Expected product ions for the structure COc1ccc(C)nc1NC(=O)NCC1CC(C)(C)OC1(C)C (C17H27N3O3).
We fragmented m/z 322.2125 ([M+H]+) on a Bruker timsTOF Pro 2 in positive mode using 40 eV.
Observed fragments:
-----
165.0667 / 100 C8H9N2O2+
139.0875 / 19 C7H11N2O+
124.0638 / 14 C6H8N2O+
92.0502 / 8 C6H6N+
194.0928 / 5 C9H12N3O2+
150.0428 / 3 C7H6N2O2+
122.0605 / 2 C7H8NO+
-----
Ion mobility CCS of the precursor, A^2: 185.6
